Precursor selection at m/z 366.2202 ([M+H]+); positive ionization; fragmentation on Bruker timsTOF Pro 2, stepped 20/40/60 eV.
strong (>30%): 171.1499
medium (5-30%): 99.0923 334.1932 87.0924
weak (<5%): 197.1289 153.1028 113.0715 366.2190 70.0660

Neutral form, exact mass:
365.2115
Composition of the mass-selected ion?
C19H29FN3O3+
Exercise: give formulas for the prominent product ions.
334.1932 C18H25FN3O2+; 171.1499 C9H19N2O+; 99.0923 C5H11N2+; 87.0924 C4H11N2+
Any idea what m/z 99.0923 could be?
C5H11N2+
What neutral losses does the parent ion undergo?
CH4O (methanol) to 334.1932
What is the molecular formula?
C19H28FN3O3
Rings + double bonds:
7
functional_groups:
methoxy; tertiary amine; urea; benzene ring; piperazine; aryl fluoride
Give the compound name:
N-[2-(4-fluorophenyl)-2-methoxyethyl]-4-(oxan-4-yl)piperazine-1-carboxamide
What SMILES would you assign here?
COC(CNC(=O)N1CCN(C2CCOCC2)CC1)c1ccc(F)cc1
